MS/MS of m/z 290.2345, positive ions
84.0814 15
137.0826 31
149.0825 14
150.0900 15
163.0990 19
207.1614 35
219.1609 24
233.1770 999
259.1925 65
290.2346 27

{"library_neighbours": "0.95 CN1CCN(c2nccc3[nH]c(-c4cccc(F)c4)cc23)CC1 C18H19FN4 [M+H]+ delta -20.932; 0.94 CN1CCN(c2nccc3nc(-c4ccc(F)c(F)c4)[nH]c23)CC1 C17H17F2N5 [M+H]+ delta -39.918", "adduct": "[M+H]+", "formula": "C16H27N5", "smiles": "CN1CCN(c2nccc(N3CCCC(C)(C)C3)n2)CC1", "instrument": "Bruker timsTOF Pro 2", "collision_energy": "40 eV", "ccs": "174.0"}
